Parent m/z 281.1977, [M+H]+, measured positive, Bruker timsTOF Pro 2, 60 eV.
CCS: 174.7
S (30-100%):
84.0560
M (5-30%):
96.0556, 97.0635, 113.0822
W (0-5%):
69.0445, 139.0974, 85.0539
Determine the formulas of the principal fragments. 113.0822 C4H9N4+; 97.0635 C6H9O+; 96.0556 C4H6N3+; 84.0560 C3H6N3+
Give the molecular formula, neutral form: C14H24N4O2
Q: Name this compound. 2-(cycloheptyloxy)-N-[(4-methyl-4H-1,2,4-triazol-3-yl)methyl]propanamide
What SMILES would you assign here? C1CCCCCC1OC(C)C(=O)NCc1nncn1C
